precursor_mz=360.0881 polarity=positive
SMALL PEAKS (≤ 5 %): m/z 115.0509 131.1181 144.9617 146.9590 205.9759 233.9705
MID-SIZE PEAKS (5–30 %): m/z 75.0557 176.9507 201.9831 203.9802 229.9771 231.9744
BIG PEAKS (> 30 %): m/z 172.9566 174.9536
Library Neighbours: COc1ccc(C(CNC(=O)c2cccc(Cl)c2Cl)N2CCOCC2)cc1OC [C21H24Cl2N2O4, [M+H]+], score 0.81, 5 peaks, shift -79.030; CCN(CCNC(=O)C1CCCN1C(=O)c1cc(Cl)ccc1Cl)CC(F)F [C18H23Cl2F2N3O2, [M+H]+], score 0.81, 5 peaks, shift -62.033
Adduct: [M+H]+
Formula: C15H19Cl2N3O3
Precursor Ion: C15H20Cl2N3O3+
Fragments: 229.9771 C9H6Cl2NO2+, 201.9831 C8H6Cl2NO+, 172.9566 C7H3Cl2O+, 131.1181 C6H15N2O+, 75.0557 C2H7N2O+
Smiles: CC(C)(C)NC(=O)CNC(=O)CNC(=O)c1ccc(Cl)c(Cl)c1
Name: N-tert-butyl-2-{2-[(3,4-dichlorophenyl)formamido]acetamido}acetamide
Instrument: Bruker timsTOF Pro 2
Collision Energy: 40 eV
Ccs: 191.0
